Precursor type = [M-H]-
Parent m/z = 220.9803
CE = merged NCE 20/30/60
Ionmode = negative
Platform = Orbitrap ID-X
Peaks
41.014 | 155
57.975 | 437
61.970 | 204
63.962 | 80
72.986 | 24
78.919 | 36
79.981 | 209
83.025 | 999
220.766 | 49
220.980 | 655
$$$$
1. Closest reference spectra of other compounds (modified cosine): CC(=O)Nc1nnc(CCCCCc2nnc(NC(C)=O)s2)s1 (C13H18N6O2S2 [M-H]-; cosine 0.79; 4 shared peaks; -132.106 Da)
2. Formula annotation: C4H6N4O3S2
3. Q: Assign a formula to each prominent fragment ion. 79.981 H2NO2S-; 63.962 O2S-; 61.970 NOS-
4. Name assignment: acetazolamide
5. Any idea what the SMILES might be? CC(=O)Nc1nnc(S(N)(=O)=O)s1
